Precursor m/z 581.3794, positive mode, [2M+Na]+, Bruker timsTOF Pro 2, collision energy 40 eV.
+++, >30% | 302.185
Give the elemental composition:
C15H25N3O2
Precursor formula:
C30H50N6NaO4+
Annotate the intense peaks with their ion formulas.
302.185 C15H25N3NaO2+
